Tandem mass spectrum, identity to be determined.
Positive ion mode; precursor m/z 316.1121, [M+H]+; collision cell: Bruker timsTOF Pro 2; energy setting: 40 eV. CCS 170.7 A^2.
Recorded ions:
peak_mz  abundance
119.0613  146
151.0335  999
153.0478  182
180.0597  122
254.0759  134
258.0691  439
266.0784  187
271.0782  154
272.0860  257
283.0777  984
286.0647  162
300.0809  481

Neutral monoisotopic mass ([M+H]+): 316.1121 - 1.0073 = 315.1048 Da
Entry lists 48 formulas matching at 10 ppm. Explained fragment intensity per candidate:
C16H17N3O2S +2.1 ppm, 100%
C14H19FNO4P +4.0 ppm, 96%
C13H15F2N3O4 +5.6 ppm, 96%
C10H20Cl2FN5O +6.1 ppm, 96%
C9H14FN9OS +7.0 ppm, 96%
Scoring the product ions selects C16H17N3O2S (mass error +2.1 ppm, RDBE 10).
The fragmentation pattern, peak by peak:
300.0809 C15H14N3O2S+, loss of CH4
286.0647 C14H12N3O2S+, loss of C2H6
283.0777 C15H13N3OS+, loss of CH5O
272.0860 C14H14N3OS+, loss of C2H4O
258.0691 C13H12N3OS+, loss of C3H6O
254.0759 C14H12N3S+, loss of C2H6O2
180.0597 C8H10N3S+, loss of C8H8O2
Which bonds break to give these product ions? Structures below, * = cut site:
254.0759 *c1cccc(-c2nc(-c3cn(C)nc3C)cs2)c1*
180.0597 *c1nc(-c2cn(C)nc2C)cs1
Verdict: COc1cccc(-c2nc(-c3cn(C)nc3C)cs2)c1OC (formula C16H17N3O2S).
